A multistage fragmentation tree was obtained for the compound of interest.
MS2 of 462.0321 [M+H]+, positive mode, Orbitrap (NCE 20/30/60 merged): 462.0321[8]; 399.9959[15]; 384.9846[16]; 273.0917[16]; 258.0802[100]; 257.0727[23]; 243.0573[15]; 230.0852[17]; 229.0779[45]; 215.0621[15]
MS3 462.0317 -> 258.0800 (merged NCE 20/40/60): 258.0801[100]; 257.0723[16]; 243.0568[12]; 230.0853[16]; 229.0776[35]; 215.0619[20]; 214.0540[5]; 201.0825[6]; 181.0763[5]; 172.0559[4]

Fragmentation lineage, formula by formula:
C16H18FIN3O4+ -(C2H7INO2)-> C14H11FN2O2+
Which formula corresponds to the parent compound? C16H17FIN3O4. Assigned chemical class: Pyridines and derivatives / Pyridinecarboxylic acids and derivatives. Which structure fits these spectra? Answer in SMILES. Cc1cc(C(=O)NOCCO)c(Nc2ccc(I)cc2F)n(C)c1=O.
